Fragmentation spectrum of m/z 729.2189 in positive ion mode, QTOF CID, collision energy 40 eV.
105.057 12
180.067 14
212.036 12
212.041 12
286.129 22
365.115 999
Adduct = [2M+H]+
Formula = C15H19F3N2O3S
Rdbe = 6
